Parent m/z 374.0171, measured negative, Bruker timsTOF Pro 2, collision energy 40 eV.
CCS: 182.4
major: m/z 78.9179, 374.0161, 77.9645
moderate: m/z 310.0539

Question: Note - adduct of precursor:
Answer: [M-H]-
Question: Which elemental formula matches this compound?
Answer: C13H18BrN3O3S
Question: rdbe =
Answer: 6
Question: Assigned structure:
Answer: Cc1c(C(=O)N2CCC(CN)C2)cc(Br)cc1S(N)(=O)=O
